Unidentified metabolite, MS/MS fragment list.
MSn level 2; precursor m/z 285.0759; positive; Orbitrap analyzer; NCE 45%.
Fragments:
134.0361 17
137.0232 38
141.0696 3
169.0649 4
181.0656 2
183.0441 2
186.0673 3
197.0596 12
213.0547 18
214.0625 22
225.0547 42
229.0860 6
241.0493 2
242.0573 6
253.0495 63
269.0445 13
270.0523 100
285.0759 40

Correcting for [M+H]+, the parent compound comes out at 285.0759 - 1.0073 = 284.0686 Da.
20 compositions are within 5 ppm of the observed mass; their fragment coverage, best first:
C16H12O5 +0.5 ppm, 100%
C14H14F2O2S +1.3 ppm, 96%
C7H14FN4O5P +0.1 ppm, 89%
Result: C16H12O5 explains the most MS/MS signal at +0.5 ppm, RDBE 11.
Major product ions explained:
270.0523 C15H10O5+, loss of a methyl radical (CH3)
269.0445 C15H9O5+, loss of CH4
253.0495 C15H9O4+, loss of methanol (CH4O)
242.0573 C14H10O4+, loss of C2H3O
225.0547 C14H9O3+, loss of C2H4O2
134.0361 C8H6O2+, loss of C8H7O3
Bond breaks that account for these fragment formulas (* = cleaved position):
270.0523 *Oc1cc(-c2coc3cc(O)ccc3c2=O)ccc1O
269.0445 *Oc1cc(-c2coc3cc(O)ccc3c2=O)ccc1O
253.0495 *c1cc(-c2coc3cc(O)ccc3c2=O)ccc1O
Natural-product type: Shikimates and Phenylpropanoids > Isoflavonoids
What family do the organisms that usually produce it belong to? Fabaceae
Identified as 3'-Methoxydaidzein (C16H12O5); SMILES: COc1cc(-c2coc3cc(O)ccc3c2=O)ccc1O
